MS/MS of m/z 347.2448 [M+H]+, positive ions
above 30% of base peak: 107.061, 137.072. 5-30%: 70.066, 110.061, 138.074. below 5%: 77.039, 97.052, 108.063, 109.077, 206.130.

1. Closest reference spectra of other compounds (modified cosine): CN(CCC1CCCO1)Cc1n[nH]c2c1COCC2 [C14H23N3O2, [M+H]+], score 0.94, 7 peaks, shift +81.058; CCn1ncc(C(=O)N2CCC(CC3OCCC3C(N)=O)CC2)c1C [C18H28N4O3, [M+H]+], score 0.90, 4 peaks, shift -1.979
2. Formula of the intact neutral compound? C19H30N4O2
3. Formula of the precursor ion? C19H31N4O2+
4. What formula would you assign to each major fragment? 137.072 C7H9N2O+, 110.061 C6H8NO+, 107.061 C6H7N2+
5. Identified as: N-(cyclohexylmethyl)-1-({1H,4H,6H,7H-pyrano[4,3-c]pyrazol-3-yl}methyl)pyrrolidine-2-carboxamide
6. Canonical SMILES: O=C(NCC1CCCCC1)C1CCCN1Cc1n[nH]c2c1COCC2
7. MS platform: Bruker timsTOF Pro 2
8. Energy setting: 60 eV
9. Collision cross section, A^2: 189.3
